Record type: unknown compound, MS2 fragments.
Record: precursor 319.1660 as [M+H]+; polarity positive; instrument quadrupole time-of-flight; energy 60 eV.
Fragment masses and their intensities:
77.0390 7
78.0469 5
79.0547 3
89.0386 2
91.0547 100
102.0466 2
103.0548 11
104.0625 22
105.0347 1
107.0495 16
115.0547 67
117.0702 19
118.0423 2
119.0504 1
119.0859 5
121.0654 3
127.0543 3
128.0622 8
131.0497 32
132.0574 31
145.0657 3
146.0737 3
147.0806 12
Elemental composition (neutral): C17H22N2O4. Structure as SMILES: CNC(=O)C1CN(C(=O)C2(c3cccc(OC)c3)CC2)CCO1. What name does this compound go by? 4-[1-(3-methoxyphenyl)cyclopropanecarbonyl]-N-methylmorpholine-2-carboxamide.
